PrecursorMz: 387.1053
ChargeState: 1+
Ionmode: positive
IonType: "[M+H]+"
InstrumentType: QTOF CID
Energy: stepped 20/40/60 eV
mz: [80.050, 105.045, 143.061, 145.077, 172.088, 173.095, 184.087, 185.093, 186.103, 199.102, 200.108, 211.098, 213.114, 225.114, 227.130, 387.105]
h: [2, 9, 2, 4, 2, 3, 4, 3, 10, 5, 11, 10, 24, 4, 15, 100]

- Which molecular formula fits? C19H19ClN4OS
- Structure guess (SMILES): Cc1nc(-c2ccncc2)nc(N2CCOC(c3ccc(Cl)s3)C2)c1C
